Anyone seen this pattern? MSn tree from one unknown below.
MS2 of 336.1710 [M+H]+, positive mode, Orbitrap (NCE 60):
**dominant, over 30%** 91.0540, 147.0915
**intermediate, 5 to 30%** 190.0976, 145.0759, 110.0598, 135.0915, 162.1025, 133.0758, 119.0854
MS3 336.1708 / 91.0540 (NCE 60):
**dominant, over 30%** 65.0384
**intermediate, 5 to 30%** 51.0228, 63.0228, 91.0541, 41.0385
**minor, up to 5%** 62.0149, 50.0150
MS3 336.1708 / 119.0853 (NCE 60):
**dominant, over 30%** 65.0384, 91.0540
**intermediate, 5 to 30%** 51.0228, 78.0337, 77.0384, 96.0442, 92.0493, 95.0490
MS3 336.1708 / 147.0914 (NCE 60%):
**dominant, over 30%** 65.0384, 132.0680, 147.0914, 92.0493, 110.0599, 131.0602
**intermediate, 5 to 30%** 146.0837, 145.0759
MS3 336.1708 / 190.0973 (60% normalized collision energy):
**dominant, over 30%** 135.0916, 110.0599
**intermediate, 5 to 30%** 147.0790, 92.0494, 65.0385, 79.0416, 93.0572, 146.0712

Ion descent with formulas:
C20H22N3O2+, minus C13H15N3O2 gives C7H7+
C20H22N3O2+, minus C11H11N3O2 gives C9H11+
C20H22N3O2+, minus C11H11NO2 gives C9H11N2+
C20H22N3O2+, minus C10H10O gives C10H12N3O+
- MolecularFormula: C20H21N3O2
- In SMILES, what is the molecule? CCC(C(=O)Nc1c(C)nc2ccc(C)cn2c1=O)c1ccccc1
